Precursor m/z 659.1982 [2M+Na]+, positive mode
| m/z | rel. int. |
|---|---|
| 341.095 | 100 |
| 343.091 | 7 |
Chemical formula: C13H19FN2O4S. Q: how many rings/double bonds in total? 5. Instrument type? Bruker timsTOF Pro 2. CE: 20/40/60 eV combined. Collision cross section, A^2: 237.4.
